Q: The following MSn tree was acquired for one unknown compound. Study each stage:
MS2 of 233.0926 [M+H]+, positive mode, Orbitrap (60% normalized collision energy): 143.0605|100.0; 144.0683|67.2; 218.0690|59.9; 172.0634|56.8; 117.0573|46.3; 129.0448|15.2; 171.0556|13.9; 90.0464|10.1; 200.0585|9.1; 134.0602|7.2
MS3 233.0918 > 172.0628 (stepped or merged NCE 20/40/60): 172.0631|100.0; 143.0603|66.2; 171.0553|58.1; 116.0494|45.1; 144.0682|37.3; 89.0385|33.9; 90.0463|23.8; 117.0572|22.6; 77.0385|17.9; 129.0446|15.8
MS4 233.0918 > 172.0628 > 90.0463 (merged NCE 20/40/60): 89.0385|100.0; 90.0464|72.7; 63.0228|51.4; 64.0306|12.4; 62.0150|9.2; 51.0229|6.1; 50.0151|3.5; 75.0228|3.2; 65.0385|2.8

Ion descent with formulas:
C12H13N2O3+ -(C2H5O2)-> C10H8N2O+ -(C3H2N2O)-> C7H6+
Question: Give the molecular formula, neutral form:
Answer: C12H12N2O3
Question: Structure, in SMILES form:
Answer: COc1ccc(C)cc1-n1cnc(C(=O)O)c1
